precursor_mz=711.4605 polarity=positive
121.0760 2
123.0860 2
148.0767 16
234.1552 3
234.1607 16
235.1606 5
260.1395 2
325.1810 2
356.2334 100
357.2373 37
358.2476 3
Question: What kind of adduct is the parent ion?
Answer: [2M+H]+
Question: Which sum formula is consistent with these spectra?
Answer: C21H29N3O2
Question: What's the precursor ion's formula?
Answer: C42H59N6O4+
Question: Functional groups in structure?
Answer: amide; tertiary amine; benzene ring; piperazine
Question: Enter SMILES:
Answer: C(=O)(CC1CCC2CC12)N1CCN(Cc2ccc(C(=O)NC)cc2)CC1
Question: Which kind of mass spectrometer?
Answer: Bruker timsTOF Pro 2
Question: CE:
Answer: stepped 20/40/60 eV
Question: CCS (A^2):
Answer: 269.3
